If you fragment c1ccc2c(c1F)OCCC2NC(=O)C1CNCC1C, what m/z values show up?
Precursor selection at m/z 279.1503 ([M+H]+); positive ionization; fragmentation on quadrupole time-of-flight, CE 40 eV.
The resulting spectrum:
medium: m/z 131.0498 112.0766 [C6H10NO+] 84.0820 [C5H10N+] 83.0503 [C5H7O+] 77.0399
tall: m/z 151.0562 [C9H8FO+] 123.0613 [C8H8F+] 103.0551
Ion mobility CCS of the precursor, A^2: 171.8
